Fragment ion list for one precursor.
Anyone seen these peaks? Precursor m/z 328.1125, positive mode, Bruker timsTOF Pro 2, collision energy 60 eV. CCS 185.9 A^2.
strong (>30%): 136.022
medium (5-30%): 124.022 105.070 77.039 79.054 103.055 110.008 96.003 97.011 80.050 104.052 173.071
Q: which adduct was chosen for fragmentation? [M+H]+. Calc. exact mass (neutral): 327.1041. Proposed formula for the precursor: C17H18N3O2S+. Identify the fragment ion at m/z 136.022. C7H6NS+. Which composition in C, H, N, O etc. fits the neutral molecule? C17H17N3O2S. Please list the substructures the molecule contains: benzene ring; thiazole. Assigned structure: CCc1ccc(-c2noc(-c3cnc(C4CCCO4)s3)n2)cc1. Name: 3-(4-ethylphenyl)-5-[2-(oxolan-2-yl)-1,3-thiazol-5-yl]-1,2,4-oxadiazole.
